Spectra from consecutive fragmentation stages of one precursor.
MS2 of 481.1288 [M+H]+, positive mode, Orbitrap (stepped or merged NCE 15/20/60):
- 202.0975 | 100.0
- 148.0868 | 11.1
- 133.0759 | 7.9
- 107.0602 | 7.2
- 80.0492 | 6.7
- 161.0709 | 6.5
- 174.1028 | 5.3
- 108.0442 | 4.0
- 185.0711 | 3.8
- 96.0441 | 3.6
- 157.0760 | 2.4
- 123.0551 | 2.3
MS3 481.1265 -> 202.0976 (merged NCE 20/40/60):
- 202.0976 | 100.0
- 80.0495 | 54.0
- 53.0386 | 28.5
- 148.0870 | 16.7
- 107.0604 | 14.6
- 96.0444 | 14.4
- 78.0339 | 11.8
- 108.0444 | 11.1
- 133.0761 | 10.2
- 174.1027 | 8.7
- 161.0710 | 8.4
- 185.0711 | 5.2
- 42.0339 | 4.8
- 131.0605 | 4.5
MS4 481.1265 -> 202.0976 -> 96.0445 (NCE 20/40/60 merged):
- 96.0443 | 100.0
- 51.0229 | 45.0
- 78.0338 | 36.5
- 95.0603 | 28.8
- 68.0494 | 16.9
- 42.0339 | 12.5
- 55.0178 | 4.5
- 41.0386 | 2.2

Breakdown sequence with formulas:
C22H24ClF2N4O2S+ -(C11H12ClF2NOS)-> C11H12N3O+ -(C6H6N2)-> C5H6NO+
Question: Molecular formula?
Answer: C22H23ClF2N4O2S
Question: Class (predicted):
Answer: Organoheterocyclic compounds > Pyridines and derivatives > Pyrazolylpyridines
Question: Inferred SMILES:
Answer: Cc1nn(-c2ncccc2CO)cc1CN1CCC2(CC1)OCC(F)(F)c1cc(Cl)sc12
